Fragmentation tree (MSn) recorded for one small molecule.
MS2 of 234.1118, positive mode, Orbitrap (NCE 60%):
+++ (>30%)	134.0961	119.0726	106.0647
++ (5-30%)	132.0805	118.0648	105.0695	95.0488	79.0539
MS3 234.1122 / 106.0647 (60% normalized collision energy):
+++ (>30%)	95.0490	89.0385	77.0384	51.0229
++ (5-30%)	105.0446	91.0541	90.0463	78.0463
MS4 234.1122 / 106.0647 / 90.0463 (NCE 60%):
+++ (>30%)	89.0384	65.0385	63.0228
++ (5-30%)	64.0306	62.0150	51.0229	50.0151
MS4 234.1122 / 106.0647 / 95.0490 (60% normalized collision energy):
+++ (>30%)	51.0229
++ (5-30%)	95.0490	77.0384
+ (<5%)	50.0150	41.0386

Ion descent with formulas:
C13H16NO3+, minus C6H8O3 gives C7H8N+, minus H2N gives C7H6+
- Which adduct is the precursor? [M+H]+
- Molecular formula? C13H15NO3
- Annotation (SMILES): OC(=O)C1CC(=O)N(c2ccccc2CC)C1
